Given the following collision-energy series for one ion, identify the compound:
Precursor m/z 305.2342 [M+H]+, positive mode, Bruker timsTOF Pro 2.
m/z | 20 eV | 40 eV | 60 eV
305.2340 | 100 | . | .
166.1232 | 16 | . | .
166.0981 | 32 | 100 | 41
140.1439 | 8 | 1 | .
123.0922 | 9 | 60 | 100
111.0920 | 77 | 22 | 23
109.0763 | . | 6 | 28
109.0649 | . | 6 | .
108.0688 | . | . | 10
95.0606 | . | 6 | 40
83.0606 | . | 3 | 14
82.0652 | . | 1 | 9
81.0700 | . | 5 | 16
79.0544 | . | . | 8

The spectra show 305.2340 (C17H29N4O+) as the strongest signal at low energy, with 123.0922 (C7H11N2+) taking its place at high energy.
Can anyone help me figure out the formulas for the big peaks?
166.1232 C10H16NO+; 166.0981 C8H12N3O+; 123.0922 C7H11N2+; 111.0920 C6H11N2+; 109.0763 C6H9N2+; 95.0606 C5H7N2+; 83.0606 C4H7N2+; 81.0700 C6H9+
Q: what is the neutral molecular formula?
C17H28N4O
Proposed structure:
CCc1nn(C)cc1CNC(=O)N1CC(C)C2CCCCC21
